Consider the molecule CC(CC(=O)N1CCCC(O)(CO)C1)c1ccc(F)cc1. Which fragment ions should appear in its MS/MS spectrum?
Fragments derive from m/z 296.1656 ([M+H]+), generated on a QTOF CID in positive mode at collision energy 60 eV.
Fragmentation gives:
strong (>30%): 103.055 96.081 123.061 77.039
medium (5-30%): 84.081 109.045 81.058 83.074
CCS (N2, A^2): 168.0
